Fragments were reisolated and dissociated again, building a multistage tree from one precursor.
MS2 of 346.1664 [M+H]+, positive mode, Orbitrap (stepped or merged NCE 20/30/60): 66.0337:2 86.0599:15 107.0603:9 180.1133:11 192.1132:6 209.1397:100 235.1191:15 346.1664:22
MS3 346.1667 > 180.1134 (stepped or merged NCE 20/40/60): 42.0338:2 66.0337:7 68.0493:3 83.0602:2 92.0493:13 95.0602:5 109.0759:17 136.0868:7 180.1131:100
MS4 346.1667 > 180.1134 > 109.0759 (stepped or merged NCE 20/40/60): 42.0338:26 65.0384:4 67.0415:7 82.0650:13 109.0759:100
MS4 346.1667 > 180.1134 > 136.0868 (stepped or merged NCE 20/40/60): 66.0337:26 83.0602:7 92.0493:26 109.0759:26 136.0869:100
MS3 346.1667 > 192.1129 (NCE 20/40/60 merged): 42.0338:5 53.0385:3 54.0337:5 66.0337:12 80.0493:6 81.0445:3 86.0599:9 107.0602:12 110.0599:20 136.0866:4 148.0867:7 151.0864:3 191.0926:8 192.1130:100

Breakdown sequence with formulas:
C17H21FN5O2+ -(C8H7FN2O)-> C9H14N3O+ -(C3H5NO)-> C6H9N2+
C17H21FN5O2+ -(C8H7FN2O)-> C9H14N3O+ -(C2H4O)-> C7H10N3+
C17H21FN5O2+ -(C7H7FN2O)-> C10H14N3O+
FORMULA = C17H20FN5O2
SMILES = C1COCCN1c1cc(C)nc(CNC(=O)Nc2ccccc2F)n1
